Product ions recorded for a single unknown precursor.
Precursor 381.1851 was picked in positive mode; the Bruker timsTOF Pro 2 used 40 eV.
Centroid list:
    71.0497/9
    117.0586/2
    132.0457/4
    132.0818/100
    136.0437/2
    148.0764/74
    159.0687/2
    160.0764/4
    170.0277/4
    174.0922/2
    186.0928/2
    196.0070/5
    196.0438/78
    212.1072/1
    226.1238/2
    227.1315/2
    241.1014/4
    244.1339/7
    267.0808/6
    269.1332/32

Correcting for [M+H]+, the parent compound comes out at 381.1851 - 1.0073 = 380.1778 Da.
There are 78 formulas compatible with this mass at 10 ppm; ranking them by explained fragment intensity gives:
C19H28N2O4S +2.2 ppm, 100%
C20H21FN6O +4.6 ppm, 99%
C17H22F2N6O2 +1.6 ppm, 98%
On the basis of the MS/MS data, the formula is C19H28N2O4S (+2.2 ppm; 7 rings and double bonds).
Main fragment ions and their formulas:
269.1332 C13H21N2O2S+, loss of C6H8O2
196.0438 C9H10NO2S+, loss of C10H19NO2
148.0764 C9H10NO+, loss of C10H19NO3S
132.0818 C9H10N+, loss of C10H19NO4S
71.0497 C4H7O+, loss of C15H22N2O3S
We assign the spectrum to N,N-diethyl-1-[2-(oxolan-2-yl)acetyl]-1,2,3,4-tetrahydroquinoline-6-sulfonamide, formula C19H28N2O4S, SMILES C(=O)(CC1CCCO1)N1CCCc2cc(S(=O)(=O)N(CC)CC)ccc21.
